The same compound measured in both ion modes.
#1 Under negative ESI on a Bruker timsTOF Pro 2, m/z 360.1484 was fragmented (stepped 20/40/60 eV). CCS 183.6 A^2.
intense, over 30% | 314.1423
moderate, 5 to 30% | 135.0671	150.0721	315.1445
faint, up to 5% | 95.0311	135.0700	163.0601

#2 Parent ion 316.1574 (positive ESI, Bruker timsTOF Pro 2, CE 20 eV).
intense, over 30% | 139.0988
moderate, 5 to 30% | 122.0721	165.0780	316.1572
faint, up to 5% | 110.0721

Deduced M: 315.1502 from 360.1484 as [M+HCOO]-; 315.1501 from 316.1574 as [M+H]+.
formula	C16H18FN5O
fragments	from the [M+H]+ precursor, 165.0780 C7H9N4O+
smiles	O=C(NCc1nnc2n1CCC2)NC1(c2cccc(F)c2)CC1
